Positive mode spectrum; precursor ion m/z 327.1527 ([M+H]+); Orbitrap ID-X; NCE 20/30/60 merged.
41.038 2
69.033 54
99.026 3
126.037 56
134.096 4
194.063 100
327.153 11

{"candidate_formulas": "C19H22N2OS (+0.4 ppm), C11H26N4O3S2 (+2.4 ppm), C16H20F6 (-4.6 ppm), C17H27O2PS (-4.6 ppm); 19 CHNOPSFCl formulas within 5 ppm", "formula": "C19H22N2OS", "fragments": "194.063 C10H12NOS+; 126.037 C6H8NS+; 69.033 C4H5O+", "rdbe": "10", "groups": "amide; tertiary amine; benzene ring; thiophene", "smiles": "O=C(NCC(c1ccsc1)N1CCc2ccccc2C1)C1CC1"}
